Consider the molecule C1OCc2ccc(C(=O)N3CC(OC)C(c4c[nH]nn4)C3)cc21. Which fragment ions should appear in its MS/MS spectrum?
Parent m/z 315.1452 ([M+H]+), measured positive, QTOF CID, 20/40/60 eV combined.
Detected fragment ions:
LARGE (above 30% of base peak) | 91.0546; 119.0496; 147.0447
MEDIUM (5-30%) | 112.0762; 315.1456
SMALL (below 5%) | 65.0386; 80.0494; 255.1148
Collision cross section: 175.8
